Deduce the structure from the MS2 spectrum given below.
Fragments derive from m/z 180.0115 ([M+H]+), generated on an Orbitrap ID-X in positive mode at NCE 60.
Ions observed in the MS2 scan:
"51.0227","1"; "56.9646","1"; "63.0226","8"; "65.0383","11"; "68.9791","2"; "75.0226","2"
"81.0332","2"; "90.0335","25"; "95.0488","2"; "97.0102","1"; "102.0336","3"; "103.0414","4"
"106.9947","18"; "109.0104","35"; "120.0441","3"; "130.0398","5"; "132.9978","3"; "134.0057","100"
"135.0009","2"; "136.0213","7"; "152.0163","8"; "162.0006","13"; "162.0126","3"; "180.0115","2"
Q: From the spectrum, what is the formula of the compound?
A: C8H5NO2S
Q: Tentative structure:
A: c1(C(=O)O)cccc2cnsc12
